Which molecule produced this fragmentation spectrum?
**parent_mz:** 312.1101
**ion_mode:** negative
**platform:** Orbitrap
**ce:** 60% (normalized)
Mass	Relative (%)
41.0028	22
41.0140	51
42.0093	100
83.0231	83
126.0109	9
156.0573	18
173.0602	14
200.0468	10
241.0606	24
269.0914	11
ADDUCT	[M-H]-
NEUTRAL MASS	313.1175
PRECURSOR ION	C15H14N5O3-
FORMULA	C15H15N5O3
SMILES	CCOC(=O)c1ccc(-c2ccc(CNc3nn[nH]n3)o2)cc1
